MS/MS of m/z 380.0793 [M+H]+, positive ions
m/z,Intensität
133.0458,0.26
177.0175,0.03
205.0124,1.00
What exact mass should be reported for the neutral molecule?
379.0712
Candidate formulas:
C11H16F3NO10 (-1.6 ppm), C18H18FNO3S2 (+2.1 ppm), C10H22NO10PS (+4.8 ppm), C13H13N7O5S (+5.6 ppm), C12H19Cl2N7OS (-7.5 ppm); 145 CHNOPSFCl formulas within 10 ppm
Molecular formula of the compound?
C18H18FNO3S2
Top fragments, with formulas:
205.0124 C11H6FOS+
What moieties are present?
amide; sulfone; benzene ring; thiophene; aryl fluoride
Annotated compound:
N-(1,1-dioxo-1lambda6-thiolan-3-yl)-5-(2-fluorophenyl)-N-(prop-2-en-1-yl)thiophene-2-carboxamide
What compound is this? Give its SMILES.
C=CCN(C(=O)c1ccc(-c2ccccc2F)s1)C1CCS(=O)(=O)C1
Instrument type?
Bruker timsTOF Pro 2
CE:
20/40/60 eV combined
CCS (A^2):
186.7
